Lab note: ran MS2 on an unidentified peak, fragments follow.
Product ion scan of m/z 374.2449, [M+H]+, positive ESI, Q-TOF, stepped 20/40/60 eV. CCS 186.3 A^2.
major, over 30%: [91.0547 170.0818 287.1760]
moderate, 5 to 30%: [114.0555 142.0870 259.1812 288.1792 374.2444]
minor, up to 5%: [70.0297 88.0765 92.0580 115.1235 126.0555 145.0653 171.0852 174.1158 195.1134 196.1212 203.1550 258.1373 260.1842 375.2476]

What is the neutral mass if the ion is [M+H]+? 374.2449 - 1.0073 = 373.2376 Da.
How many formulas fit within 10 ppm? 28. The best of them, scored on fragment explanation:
C14H31N9OS +1.1 ppm, 86%
C21H31N3O3 +2.9 ppm, 91%
C15H32N7O2P +5.7 ppm, 69%
C14H28FN9O2 +7.0 ppm, 69%
The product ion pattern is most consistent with C21H31N3O3 (mass error +2.9 ppm, RDBE 8).
Given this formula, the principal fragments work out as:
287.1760 C17H23N2O2+, loss of morpholine (C4H9NO)
259.1812 C16H23N2O+, loss of C5H9NO2
203.1550 C13H19N2+, loss of C8H13NO3
170.0818 C8H12NO3+, loss of C13H20N2
142.0870 C7H12NO2+, loss of C14H20N2O
114.0555 C5H8NO2+, loss of C16H24N2O
91.0547 C7H7+, loss of C14H25N3O3; benzyl/tropylium
Cleavage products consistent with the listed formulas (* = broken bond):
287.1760 *C(=O)CCC(=O)N1CCN(Cc2ccccc2)C(CC)C1
259.1812 *CCC(=O)N1CCN(Cc2ccccc2)C(CC)C1
203.1550 *N1CCN(Cc2ccccc2)C(CC)C1
170.0818 *C(=O)CCC(=O)N1CCOCC1
Best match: 1-(4-benzyl-3-ethylpiperazin-1-yl)-4-(morpholin-4-yl)butane-1,4-dione (C21H31N3O3), SMILES CCC1CN(C(=O)CCC(=O)N2CCOCC2)CCN1Cc1ccccc1
